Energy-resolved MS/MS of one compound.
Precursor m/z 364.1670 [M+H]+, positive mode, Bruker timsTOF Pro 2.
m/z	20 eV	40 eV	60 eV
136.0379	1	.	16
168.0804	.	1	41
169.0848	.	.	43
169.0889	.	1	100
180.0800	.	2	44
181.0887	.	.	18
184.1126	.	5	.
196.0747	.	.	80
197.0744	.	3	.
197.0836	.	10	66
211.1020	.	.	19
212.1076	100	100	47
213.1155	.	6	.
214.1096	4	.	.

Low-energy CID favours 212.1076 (C14H14NO+), whereas high-energy CID favours 169.0889 (C12H11N+).
1. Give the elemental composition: C21H21N3O3
2. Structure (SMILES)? COc1ccc2[nH]cc(C3=CCN(C(=O)c4ccc(C)[nH]c4=O)CC3)c2c1
